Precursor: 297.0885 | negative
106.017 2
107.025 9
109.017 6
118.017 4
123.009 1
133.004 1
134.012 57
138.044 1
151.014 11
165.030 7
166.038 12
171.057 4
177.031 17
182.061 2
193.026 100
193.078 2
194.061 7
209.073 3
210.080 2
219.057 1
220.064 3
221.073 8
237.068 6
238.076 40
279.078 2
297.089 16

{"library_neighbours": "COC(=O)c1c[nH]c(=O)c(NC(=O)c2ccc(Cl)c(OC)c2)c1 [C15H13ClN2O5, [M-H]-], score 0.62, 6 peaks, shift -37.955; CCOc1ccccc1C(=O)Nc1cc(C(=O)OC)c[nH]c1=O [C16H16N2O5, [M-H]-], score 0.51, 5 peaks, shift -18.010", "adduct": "[M-H]-", "neutral_mass": "298.0954", "formula": "C16H14N2O4", "fragments": "238.076 C14H10N2O2-, 193.026 C8H5N2O4-, 177.031 C8H5N2O3-, 166.038 C7H6N2O3-, 134.012 C6H2N2O2-", "smiles": "C=Cc1ccc(C(=O)Nc2cc(C(=O)OC)c[nH]c2=O)cc1", "instrument": "Bruker timsTOF Pro 2", "collision_energy": "40 eV", "ccs": "175.3"}
